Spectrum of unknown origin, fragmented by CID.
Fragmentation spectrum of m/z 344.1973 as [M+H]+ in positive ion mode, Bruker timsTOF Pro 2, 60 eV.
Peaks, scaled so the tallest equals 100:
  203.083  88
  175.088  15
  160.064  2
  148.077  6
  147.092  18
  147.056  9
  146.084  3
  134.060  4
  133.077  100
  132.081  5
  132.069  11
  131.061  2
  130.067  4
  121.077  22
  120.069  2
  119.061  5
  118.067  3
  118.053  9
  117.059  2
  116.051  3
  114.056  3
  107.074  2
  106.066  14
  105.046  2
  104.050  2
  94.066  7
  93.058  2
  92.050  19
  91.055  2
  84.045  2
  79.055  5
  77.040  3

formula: C19H25N3O3
groups: amide, lactam, aniline nitrogen, benzene ring, piperidine
smiles: CN1CCC(=O)Nc2cc(C(=O)N3CCC4OCCCC4C3)ccc21
